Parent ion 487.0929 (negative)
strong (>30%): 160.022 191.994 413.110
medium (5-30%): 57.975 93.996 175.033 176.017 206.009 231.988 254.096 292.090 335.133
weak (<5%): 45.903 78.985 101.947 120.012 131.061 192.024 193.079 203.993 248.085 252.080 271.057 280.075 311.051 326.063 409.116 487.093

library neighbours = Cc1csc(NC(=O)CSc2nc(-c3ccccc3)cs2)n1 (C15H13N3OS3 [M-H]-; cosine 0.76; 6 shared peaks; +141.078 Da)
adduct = [M-H]-
formula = C22H24N4O3S3
smiles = CS(=O)(=O)N1CCN(c2ccccc2NC(=O)CSc2nc(-c3ccccc3)cs2)CC1
instrument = Orbitrap ID-X
collision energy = 30% (normalized)
